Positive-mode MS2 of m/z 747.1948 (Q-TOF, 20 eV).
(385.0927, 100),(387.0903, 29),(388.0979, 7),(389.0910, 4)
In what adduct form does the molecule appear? [2M+Na]+. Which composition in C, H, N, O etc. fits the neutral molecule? C18H19ClN2O4.
